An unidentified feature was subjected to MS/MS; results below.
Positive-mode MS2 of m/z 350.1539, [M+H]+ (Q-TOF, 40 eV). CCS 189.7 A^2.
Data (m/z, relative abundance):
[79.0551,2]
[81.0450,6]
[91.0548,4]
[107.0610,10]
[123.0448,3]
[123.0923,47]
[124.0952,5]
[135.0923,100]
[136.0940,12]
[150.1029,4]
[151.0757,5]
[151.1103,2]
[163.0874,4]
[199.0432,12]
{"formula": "C17H23N3O3S", "smiles": "O=S(=O)(NCc1cnn2c1CCCC2)c1ccc(OCC)c(C)c1"}
